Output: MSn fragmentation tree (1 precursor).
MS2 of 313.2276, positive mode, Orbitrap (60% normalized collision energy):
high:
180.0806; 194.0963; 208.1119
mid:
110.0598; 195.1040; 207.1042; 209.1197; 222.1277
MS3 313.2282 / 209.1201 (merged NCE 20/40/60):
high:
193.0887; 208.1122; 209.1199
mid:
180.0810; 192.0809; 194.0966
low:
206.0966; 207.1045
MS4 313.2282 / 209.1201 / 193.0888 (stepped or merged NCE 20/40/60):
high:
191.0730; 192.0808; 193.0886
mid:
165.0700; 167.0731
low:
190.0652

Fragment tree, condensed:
C20H29N2O+, minus C5H14NO gives C15H15N+, minus CH4 gives C14H11N+
Adduct: [M+H]+
Formula: C20H28N2O
Smiles: CCc1cccc(CC)c1C(OCCN(C)C)c1ccncc1
